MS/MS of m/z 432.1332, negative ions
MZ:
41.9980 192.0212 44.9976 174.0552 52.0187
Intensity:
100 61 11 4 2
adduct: [M+HCOO]-
neutral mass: 387.1350
formula: C20H22ClN3O3
precursor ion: C21H23ClN3O5-
smiles: O=C(NC1CC(=O)N(c2ccc(Cl)cc2)C1)N(CCO)Cc1ccccc1
instrument: Orbitrap ID-X
collision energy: NCE 60
